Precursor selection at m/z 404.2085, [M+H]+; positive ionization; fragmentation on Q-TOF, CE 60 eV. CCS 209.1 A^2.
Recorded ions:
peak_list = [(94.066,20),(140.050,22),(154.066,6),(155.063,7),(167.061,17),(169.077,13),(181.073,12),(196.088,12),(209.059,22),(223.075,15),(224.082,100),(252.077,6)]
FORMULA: C23H25N5O2
GROUPS: amide; benzene ring; pyridine; imidazole
SMILES: CC(CCc1cccn1C)NC(=O)c1cccc(-c2cnc3[nH]c(=O)n(C)c3c2)c1
